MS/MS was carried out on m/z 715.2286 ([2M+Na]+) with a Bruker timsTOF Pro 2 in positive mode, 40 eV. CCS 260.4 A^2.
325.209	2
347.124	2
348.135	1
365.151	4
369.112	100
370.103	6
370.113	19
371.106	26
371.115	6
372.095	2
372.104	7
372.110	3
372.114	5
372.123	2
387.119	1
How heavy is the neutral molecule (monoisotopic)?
346.1197
Which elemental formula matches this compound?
C17H19ClN4O2
Sum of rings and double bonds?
10
